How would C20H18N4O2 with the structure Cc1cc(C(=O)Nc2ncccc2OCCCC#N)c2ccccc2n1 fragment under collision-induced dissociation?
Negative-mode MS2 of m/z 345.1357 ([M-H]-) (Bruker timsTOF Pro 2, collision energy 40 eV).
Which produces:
Minor (<5%): m/z 158.061 / 260.083
Moderate (5-30%): m/z 142.066 / 207.093 / 278.094
Major (>30%): m/z 135.020
